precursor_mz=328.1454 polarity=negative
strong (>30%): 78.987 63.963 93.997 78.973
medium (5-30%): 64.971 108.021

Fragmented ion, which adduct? [M-H]-
Theoretical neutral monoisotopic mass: 329.1522
Which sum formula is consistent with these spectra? C13H23N5O3S
What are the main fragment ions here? 93.997 CH4NO2S-; 78.987 CH3O2S-; 78.973 HNO2S-; 64.971 HO2S-; 63.963 O2S-
Calc. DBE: 5
Structure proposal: CCn1cc(NC(=O)N(C)C2CCN(S(C)(=O)=O)CC2)cn1
Instrument: Bruker timsTOF Pro 2
Which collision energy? 60 eV
CCS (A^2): 182.7
